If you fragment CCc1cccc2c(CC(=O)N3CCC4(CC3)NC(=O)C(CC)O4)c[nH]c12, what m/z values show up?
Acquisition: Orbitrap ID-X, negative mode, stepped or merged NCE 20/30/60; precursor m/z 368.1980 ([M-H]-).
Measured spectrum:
41.9981 <0.265>, 52.0187 <0.057>, 68.0500 <0.177>, 96.0449 <0.408>, 108.0450 <0.197>, 154.0868 <0.464>, 156.0812 <0.032>, 158.0969 <0.118>, 166.0868 <0.032>, 174.0918 <0.031>, 183.1132 <0.128>, 184.0762 <0.073>, 201.1026 <0.690>, 213.1027 <0.059>, 310.1556 <0.267>, 368.1975 <1.000>
